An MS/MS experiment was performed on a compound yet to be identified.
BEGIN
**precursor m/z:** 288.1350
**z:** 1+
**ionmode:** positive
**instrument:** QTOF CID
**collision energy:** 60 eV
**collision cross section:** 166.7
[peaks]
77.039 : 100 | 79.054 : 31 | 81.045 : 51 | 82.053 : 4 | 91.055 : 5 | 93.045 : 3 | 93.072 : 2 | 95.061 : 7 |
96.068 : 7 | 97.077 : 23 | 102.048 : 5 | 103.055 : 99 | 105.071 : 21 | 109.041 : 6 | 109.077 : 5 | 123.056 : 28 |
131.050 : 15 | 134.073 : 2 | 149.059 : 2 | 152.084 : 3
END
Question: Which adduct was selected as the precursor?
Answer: [M+H]+
Question: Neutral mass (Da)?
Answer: 287.1270
Question: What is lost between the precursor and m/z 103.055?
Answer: C7H11N3O3
Question: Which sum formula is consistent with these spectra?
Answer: C15H17N3O3
Question: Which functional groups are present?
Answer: carboxylic acid, amide, benzene ring, pyrazole
Question: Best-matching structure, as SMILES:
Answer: Cc1cc(C(=O)NCCc2ccc(C(=O)O)cc2)n(C)n1
